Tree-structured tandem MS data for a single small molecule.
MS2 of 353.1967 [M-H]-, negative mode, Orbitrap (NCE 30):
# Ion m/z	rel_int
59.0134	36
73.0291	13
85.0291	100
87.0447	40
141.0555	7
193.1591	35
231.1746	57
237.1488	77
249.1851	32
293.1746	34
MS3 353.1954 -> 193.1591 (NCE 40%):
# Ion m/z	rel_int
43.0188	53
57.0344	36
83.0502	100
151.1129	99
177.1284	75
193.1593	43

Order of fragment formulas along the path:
C19H29O6- -(C6H8O5)-> C13H21O-
1. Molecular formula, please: C19H30O6
2. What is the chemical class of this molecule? Carboxylic acids and derivatives / Dicarboxylic acids and derivatives
3. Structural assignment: CC(=O)OC1C(O)C(C)(O)C(C=CC(=O)O)C2(C)CCCC(C)(C)C12
